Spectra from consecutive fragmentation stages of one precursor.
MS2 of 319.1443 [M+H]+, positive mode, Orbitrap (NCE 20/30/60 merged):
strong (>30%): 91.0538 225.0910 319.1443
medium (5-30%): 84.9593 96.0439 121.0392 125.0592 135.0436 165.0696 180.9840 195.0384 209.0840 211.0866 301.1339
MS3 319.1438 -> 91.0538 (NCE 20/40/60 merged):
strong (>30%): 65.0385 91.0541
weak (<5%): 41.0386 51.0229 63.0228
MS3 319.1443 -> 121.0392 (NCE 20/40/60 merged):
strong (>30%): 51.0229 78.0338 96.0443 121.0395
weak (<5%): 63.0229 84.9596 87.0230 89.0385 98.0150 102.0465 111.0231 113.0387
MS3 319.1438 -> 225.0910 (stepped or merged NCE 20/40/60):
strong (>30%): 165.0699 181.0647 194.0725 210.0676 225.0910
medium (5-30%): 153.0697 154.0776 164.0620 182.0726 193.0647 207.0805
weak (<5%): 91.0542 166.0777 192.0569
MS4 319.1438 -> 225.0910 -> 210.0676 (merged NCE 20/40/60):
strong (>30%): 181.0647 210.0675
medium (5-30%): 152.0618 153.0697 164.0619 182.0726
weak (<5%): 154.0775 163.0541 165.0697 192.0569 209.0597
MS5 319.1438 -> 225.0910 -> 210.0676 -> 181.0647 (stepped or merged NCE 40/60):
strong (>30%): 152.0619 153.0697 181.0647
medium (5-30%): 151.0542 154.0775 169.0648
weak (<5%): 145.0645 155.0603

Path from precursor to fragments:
C20H19N2O2+ -(C13H12N2O2)-> C7H7+
C20H19N2O2+ -(C14H14O)-> C6H5N2O+
C20H19N2O2+ -(C5H6N2)-> C15H13O2+ -(CH3)-> C14H10O2+ -(CHO)-> C13H9O+
Question: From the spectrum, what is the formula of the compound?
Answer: C20H18N2O2
Question: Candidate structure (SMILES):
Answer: COc1cccc(C(=O)N(Cc2ccccc2)c2ccccn2)c1
